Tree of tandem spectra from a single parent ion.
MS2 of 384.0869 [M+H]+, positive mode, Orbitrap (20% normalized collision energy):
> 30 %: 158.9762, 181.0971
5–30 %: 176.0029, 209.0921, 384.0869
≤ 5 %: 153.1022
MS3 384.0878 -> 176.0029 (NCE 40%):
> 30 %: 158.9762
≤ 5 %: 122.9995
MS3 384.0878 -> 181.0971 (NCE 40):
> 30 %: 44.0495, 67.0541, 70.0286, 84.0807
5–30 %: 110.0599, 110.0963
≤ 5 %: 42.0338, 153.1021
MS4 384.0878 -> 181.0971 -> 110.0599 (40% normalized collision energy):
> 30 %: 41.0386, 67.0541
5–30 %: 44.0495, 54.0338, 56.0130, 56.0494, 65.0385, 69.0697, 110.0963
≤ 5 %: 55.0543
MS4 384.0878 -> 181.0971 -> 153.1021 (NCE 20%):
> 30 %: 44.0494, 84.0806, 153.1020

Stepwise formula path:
C17H20Cl2N3O3+ -(C10H12N2O3)-> C7H8Cl2N+
C17H20Cl2N3O3+ -(C8H7Cl2NO)-> C9H13N2O2+ -(C3H5NO)-> C6H8NO+
C17H20Cl2N3O3+ -(C8H7Cl2NO)-> C9H13N2O2+ -(CO)-> C8H13N2O+
Formula	C17H19Cl2N3O3
Smiles	CC(C(=O)NCc1ccc(Cl)cc1Cl)N1C(=O)NC2(CCCC2)C1=O
